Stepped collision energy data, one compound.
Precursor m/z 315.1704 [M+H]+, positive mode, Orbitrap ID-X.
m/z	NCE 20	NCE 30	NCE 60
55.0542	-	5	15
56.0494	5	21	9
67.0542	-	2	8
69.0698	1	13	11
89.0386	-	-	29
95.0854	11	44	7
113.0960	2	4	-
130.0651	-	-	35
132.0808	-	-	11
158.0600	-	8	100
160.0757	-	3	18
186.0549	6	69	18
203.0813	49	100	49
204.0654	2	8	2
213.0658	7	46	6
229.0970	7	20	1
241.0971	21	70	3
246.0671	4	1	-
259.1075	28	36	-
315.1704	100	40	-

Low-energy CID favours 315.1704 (C18H23N2O3+), whereas high-energy CID favours 158.0600 (C10H8NO+).
- Fragment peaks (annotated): 259.1075 C14H15N2O3+, 241.0971 C14H13N2O2+, 229.0970 C13H13N2O2+, 213.0658 C12H9N2O2+, 203.0813 C11H11N2O2+, 186.0549 C11H8NO2+, 160.0757 C10H10NO+, 158.0600 C10H8NO+
- Which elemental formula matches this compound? C18H22N2O3
- Annotated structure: Cn1c(=O)cc(C(=O)NC2CCOC(C)(C)C2)c2ccccc21
